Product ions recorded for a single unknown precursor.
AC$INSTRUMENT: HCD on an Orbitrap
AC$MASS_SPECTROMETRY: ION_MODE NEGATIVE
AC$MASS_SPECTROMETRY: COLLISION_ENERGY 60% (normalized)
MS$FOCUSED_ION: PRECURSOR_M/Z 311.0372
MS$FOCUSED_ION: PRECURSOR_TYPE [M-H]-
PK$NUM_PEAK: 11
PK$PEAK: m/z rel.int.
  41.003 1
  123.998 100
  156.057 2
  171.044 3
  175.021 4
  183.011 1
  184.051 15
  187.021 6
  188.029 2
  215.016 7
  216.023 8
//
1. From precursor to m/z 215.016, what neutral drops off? C5H4O2
2. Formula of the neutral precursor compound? C17H12O4S
3. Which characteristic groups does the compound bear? ester; phenol; benzene ring; furan
4. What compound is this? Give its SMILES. O=C(Oc1ccc(Sc2ccc(O)cc2)cc1)c1ccco1
